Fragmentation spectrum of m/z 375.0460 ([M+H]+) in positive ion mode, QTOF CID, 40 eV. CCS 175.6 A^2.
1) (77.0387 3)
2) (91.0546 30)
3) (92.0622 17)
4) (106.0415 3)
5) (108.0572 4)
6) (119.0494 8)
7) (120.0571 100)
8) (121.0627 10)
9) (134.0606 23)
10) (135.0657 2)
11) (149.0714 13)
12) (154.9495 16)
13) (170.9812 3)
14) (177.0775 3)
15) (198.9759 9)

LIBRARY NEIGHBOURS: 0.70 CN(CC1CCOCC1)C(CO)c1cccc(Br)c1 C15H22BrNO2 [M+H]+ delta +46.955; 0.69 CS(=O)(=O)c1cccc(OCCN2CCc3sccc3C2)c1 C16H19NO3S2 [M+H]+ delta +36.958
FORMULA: C16H15BrN4O2
DIAGNOSTIC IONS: 77.0387 = phenyl
RDBE: 11
SMILES: COc1cccc(-c2nnn(CCOc3cccc(Br)c3)n2)c1
NAME: 2-[2-(3-bromophenoxy)ethyl]-5-(3-methoxyphenyl)-2H-1,2,3,4-tetrazole
